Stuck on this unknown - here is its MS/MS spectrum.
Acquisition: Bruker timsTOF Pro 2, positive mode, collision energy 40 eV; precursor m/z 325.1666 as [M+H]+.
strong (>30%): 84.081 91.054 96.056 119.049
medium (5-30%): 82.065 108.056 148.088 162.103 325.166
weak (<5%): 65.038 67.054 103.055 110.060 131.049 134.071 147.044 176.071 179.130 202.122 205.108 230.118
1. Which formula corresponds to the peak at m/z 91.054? C7H7+
2. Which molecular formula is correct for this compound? C18H20N4O2
3. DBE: 11
4. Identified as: N-[1-(2,3-dihydro-1-benzofuran-2-carbonyl)piperidin-4-yl]pyridazin-3-amine
5. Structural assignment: O=C(C1Cc2ccccc2O1)N1CCC(Nc2cccnn2)CC1
